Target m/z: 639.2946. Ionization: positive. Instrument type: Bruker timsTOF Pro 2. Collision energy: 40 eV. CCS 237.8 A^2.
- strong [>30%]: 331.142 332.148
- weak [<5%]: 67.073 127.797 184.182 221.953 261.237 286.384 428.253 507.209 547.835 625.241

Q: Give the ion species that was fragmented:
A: [2M+Na]+
Q: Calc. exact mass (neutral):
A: 308.1525
Q: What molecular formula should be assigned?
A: C19H20N2O2
